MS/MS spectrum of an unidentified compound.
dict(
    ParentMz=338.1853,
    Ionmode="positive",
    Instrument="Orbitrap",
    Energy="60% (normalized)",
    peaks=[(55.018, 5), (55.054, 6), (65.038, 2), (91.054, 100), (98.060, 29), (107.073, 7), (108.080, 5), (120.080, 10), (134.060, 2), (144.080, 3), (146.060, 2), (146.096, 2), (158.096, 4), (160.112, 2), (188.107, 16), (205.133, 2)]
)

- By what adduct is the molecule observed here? [M+H]+
- Give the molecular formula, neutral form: C20H23N3O2
- What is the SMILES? Cc1ccc(N2CC(CNC(=O)NCc3ccccc3)CC2=O)cc1
